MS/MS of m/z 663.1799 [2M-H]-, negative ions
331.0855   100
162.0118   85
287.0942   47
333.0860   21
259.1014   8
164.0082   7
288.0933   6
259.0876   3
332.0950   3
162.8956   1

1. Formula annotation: C17H17ClN2O3
2. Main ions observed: 331.0855 C17H16ClN2O3-; 259.1014 C15H16ClN2-; 259.0876 C17H11N2O-; 162.0118 C9H5ClN-
3. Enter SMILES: O=C(O)C1(C)CCCN(C(=O)c2ccc(Cl)c3cccnc23)C1
4. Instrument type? Bruker timsTOF Pro 2
5. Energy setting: 60 eV
6. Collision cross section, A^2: 253.2
